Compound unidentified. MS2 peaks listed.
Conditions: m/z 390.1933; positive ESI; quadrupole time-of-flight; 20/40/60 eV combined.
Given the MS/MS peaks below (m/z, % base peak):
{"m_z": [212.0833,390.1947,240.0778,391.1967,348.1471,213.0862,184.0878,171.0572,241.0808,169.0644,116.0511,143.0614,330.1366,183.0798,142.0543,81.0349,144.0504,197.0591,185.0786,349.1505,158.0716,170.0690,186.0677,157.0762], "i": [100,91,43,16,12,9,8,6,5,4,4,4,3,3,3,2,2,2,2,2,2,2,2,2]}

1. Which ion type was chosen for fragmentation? [M+H]+
2. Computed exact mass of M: 389.1852
3. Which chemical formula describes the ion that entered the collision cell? C22H24N5O2+
4. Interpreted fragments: 348.1471 C19H18N5O2+; 240.0778 C13H10N3O2+; 212.0833 C12H10N3O+; 184.0878 C11H10N3+; 116.0511 C8H6N+
5. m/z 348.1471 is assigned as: C19H18N5O2+
6. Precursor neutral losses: C3H6 (propene) to 348.1471
7. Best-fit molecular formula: C22H23N5O2
8. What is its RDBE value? 14
9. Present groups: amide, pyridine, furan, pyrazole
10. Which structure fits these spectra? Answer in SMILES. Cc1nn(C)c2nc(-c3ccco3)cc(C(=O)N(Cc3ccccn3)C(C)C)c12
